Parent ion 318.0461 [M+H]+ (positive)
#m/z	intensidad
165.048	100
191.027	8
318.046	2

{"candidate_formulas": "C14H12N3O2PS (+0.1 ppm), C15H12ClN3OS (-0.4 ppm), C9H11ClF3N3O4 (-0.6 ppm), C11H2F3N9 (+0.9 ppm); 32 CHNOPSFCl formulas within 5 ppm", "formula": "C15H12ClN3OS", "smiles": "c1(NC(=O)Nc2nc3c(C)cccc3s2)ccc(Cl)cc1", "name": "N-(4-chlorophenyl)-N'-(4-methyl-1,3-benzothiazol-2-yl)urea", "instrument": "Orbitrap ID-X", "collision_energy": "30% (normalized)"}
